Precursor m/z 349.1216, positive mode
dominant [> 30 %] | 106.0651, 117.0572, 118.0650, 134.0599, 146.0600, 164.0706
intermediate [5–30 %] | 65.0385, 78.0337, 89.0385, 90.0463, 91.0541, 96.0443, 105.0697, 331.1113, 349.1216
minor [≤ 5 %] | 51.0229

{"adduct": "[M+H]+", "candidate_formulas": "C17H20N2O4S (-0.2 ppm), C20H17ClN4 (+0.4 ppm), C12H27Cl2N2O3P (+2.0 ppm), C18H16N6S (-4.0 ppm); 52 CHNOPSFCl formulas within 5 ppm", "formula": "C17H20N2O4S", "precursor_ion": "C17H21N2O4S+", "smiles": "Cc1ccc(C)c(S(=O)(=O)NCC(Cc2ccccn2)C(=O)O)c1", "instrument": "Orbitrap ID-X, MSn scans merged into one pseudo-MS2", "collision_energy": "stepped or merged NCE 20/30/40/60"}
